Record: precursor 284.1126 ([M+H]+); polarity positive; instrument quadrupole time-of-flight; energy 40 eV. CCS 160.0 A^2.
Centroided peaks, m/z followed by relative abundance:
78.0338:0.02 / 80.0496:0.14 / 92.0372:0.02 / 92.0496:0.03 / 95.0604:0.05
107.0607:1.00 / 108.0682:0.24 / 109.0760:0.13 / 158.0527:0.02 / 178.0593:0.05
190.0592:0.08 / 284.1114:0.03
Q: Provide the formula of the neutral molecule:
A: C12H12F3N5
Q: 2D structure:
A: CN(Cc1ccc(N)nc1)c1nccc(C(F)(F)F)n1
